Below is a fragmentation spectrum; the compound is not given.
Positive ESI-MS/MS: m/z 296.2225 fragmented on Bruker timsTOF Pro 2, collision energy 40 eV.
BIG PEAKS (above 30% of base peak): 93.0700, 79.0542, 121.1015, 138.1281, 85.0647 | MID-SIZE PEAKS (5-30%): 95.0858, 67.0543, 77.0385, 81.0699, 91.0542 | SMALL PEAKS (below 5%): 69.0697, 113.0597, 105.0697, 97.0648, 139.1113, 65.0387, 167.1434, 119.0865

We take [M+H]+, so the intact neutral weighs 296.2225 - 1.0073 = 295.2152 Da.
With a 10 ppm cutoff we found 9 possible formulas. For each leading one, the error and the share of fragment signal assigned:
C10H29N7OS -0.7 ppm, 8%
C17H29NO3 +1.6 ppm, 100%
C11H30N5O2P +5.1 ppm, 8%
C15H26FN5 -6.8 ppm, 91%
C10H26FN7O2 +6.8 ppm, 8%
Peak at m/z 113.0597: consistent with C6H9O2+ from C17H29NO3, impossible for C15H26FN5.
Final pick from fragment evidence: C17H29NO3, at +1.6 ppm, RDBE 4.
Candidate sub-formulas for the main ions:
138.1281 C9H16N+, loss of C8H14O3
121.1015 C9H13+, loss of C8H17NO3
95.0858 C7H11+, loss of C10H19NO3
93.0700 C7H9+, loss of C10H21NO3
85.0647 C5H9O+, loss of C12H21NO2
79.0542 C6H7+, loss of C11H23NO3
67.0543 C5H7+, loss of C12H23NO3
Fragment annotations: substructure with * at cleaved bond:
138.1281 *NC1CC(*)C12CCCCC2
121.1015 *C1CC(*)C12CCCCC2
85.0647 *C1CCOCC1
79.0542 *C1(*)CCCCC1
Conclusion: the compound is CCOC1CC(NC(=O)C2CCOCC2)C12CCCCC2, formula C17H29NO3.
